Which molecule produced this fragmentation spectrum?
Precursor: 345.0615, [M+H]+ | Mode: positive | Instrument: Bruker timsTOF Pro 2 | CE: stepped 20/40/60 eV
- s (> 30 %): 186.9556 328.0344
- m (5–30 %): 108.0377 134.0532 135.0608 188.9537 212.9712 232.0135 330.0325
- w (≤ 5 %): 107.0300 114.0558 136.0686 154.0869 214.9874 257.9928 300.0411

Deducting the [M+H]+ adduct from the precursor gives 345.0615 - 1.0073 = 344.0542 Da.
Allowing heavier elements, C14H18BrFN2O2 fits at +1.9 ppm (RDBE 6).
My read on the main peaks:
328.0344 C14H16BrFNO2+, loss of ammonia (H3N)
232.0135 C9H12BrFN+, loss of C5H7NO2
212.9712 C9H7BrF+, loss of C5H12N2O2
186.9556 C7H5BrF+, loss of C7H14N2O2
135.0608 C9H8F+, loss of C5H11BrN2O2
134.0532 C9H7F+, loss of C5H12BrN2O2
108.0377 C7H5F+, loss of C7H14BrN2O2
Possible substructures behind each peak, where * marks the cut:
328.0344 *C(=O)CC(C)C(=O)NCCCc1ccc(Br)cc1F
232.0135 *NCCCc1ccc(Br)cc1F
212.9712 *CCCc1ccc(Br)cc1F
186.9556 *Cc1ccc(Br)cc1F
The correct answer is N-[3-(4-bromo-2-fluorophenyl)propyl]-2-methylbutanediamide, C14H18BrFN2O2, SMILES c1cc(CCCNC(=O)C(C)CC(N)=O)c(F)cc1Br.
